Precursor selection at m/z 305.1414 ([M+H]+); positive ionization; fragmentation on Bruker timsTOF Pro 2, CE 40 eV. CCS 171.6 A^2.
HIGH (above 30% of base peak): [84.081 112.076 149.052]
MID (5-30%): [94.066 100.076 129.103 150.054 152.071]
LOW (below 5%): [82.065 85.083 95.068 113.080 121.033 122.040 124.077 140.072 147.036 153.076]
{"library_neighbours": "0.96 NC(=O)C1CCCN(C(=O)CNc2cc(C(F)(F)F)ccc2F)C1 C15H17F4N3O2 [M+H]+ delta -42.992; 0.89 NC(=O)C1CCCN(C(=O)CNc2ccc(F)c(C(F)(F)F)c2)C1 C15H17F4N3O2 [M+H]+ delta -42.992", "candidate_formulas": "C14H24O5S (-1.1 ppm), C15H17FN4O2 (+1.9 ppm), C15H20N4OS (-5.5 ppm), C16H26Cl2O (-6.4 ppm), C13H16F4N4 (+9.9 ppm); 34 CHNOPSFCl formulas within 10 ppm", "formula": "C15H17FN4O2", "precursor_ion": "C15H18FN4O2+", "fragments": "152.071 C8H10NO2+, 149.052 C8H6FN2+, 129.103 C6H13N2O+, 122.040 C7H5FN+, 112.076 C6H10NO+, 100.076 C5H10NO+, 94.066 C6H8N+, 84.081 C5H10N+", "diagnostic_ions": "84.081 = tetrahydropyridinium (piperidine type)", "smiles": "N#Cc1cc(NCC(=O)N2CCCC(C(N)=O)C2)ccc1F"}
